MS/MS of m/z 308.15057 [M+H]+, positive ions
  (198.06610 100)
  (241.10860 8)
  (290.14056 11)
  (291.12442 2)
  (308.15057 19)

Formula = C17H17N5O
Precursor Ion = C17H18N5O+
Fragments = 290.14056 C17H16N5+, 241.10860 C13H13N4O+, 198.06610 C11H8N3O+
Groups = amide, aniline nitrogen, benzene ring, pyrimidine
Smiles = c1cc(Nc2ncccn2)cc(C(=O)NCCn2cccc2)c1
Instrument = Orbitrap ID-X
Collision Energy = NCE 15%
